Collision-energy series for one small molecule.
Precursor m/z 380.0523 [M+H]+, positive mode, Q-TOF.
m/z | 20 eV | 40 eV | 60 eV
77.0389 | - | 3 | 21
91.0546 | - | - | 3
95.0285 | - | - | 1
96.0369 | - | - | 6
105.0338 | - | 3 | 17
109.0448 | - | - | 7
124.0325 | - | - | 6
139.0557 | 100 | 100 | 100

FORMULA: C18H15ClFNO3S
SMILES: S(=O)(Cc1ccc(OC)c(F)c1)Cc1coc(-c2ccccc2Cl)n1
